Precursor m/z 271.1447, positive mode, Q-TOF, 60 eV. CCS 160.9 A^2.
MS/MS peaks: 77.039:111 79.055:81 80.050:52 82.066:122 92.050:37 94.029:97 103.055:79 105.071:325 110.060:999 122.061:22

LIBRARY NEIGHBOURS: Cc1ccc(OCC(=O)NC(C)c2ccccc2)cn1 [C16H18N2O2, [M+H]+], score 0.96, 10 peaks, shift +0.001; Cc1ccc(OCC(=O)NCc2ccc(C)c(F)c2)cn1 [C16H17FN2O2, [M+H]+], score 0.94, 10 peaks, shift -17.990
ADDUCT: [M+H]+
FORMULA: C16H18N2O2
FRAGMENTS: 110.060 C6H8NO+, 105.071 C8H9+, 82.066 C5H8N+
DIAGNOSTIC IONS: 77.039 = phenyl
SMILES: Cc1ccc(OCC(=O)NCc2ccccc2C)cn1
